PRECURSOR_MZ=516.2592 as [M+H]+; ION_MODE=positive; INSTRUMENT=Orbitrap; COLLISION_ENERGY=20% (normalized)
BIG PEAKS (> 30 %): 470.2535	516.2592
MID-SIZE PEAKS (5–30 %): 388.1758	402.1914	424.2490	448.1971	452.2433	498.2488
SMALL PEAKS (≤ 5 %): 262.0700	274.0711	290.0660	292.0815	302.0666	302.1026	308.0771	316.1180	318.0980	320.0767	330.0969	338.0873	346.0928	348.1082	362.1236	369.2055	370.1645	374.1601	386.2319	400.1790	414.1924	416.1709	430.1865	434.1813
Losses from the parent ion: CH2O2 (formic acid (or H2O + CO)) to 470.2535. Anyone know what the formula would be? C28H37NO8. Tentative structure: C1(O)Cc2c(O)cc3c(c2OC1(C)CCC=C(C)CCC=C(C)C)CN(C(CCC(=O)O)C(=O)O)C3=O.
